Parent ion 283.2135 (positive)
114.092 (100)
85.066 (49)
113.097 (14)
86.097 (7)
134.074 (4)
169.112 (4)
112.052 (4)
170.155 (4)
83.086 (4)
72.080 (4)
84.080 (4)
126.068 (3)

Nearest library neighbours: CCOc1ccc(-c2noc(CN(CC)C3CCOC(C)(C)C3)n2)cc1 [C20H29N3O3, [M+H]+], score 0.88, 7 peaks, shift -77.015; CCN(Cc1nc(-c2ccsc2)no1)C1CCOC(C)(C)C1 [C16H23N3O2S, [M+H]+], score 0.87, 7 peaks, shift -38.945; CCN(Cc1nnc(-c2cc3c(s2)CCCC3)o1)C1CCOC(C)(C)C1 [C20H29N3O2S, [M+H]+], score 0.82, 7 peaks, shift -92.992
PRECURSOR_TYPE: [M+H]+
Formula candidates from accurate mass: C11H27FN4O3 (-1.8 ppm), C14H26N4O2 (+2.3 ppm), C9H27ClN8 (+5.3 ppm)
Assigned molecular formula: C14H26N4O2
Precursor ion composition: C14H27N4O2+
Major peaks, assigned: 114.092 C6H12NO+; 113.097 C7H13O+; 112.052 C4H6N3O+; 86.097 C5H12N+; 85.066 C5H9O+
What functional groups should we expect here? tertiary amine
Resolved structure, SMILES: CCN(Cc1nc(N(C)C)no1)C1CCOC(C)(C)C1
MS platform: Bruker timsTOF Pro 2
Energy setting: 40 eV
Collision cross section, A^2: 170.2
